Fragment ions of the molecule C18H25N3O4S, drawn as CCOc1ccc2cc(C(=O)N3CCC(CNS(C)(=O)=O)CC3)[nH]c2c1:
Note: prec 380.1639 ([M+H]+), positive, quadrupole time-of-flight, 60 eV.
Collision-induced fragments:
98.0969/25 (C6H12N+)
105.0342/1000 (C7H5O+)
108.0118/33 (C2H6NO2S+)
132.0450/907 (C8H6NO+)
133.0659/79
160.0395/816 (C9H6NO2+)
160.0765/179 (C10H10NO+)
188.0713/210 (C11H10NO2+)
